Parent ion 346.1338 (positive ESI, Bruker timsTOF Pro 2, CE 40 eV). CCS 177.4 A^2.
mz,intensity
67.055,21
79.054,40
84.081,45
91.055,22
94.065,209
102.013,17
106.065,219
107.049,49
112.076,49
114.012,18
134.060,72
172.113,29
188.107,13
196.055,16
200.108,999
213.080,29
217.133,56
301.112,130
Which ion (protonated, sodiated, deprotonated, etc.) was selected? [M+H]+. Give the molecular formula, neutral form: C16H19N5O2S. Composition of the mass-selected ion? C16H20N5O2S+. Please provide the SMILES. NC(=O)C(c1ccccc1)N1CCCC(C(=O)Nc2nncs2)C1.
